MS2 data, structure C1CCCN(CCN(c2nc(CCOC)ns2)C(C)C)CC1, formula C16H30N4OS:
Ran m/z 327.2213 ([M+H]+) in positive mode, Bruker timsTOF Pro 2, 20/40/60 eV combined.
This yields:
72.082 2 (C4H10N+); 74.007 3; 101.017 4 (C3H5N2S+); 126.128 44 (C8H16N+); 154.044 41 (C6H8N3S+); 186.070 40 (C7H12N3OS+); 196.091 6 (C9H14N3S+); 228.117 100 (C10H18N3OS+); 327.222 84 (C16H31N4OS+)
CCS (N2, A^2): 175.3
